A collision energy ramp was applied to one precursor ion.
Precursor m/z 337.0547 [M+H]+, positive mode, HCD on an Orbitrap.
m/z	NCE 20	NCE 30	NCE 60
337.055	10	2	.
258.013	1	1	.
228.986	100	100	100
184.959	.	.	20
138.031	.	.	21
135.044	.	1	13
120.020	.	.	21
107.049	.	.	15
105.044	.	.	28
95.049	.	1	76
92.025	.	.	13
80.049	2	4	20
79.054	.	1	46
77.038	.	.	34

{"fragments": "228.986 C9H10BrO2+; 184.959 C7H6BrO+; 135.044 C8H7O2+; 107.049 C7H7O+; 105.044 C6H5N2+; 80.049 C5H6N+; 77.038 C6H5+", "formula": "C15H17BrN2O2", "name": "N-(3-bromo-4,5-dimethoxybenzyl)-N-(4-pyridinylmethyl)amine", "smiles": "COc1cc(CNCc2ccncc2)cc(Br)c1OC"}
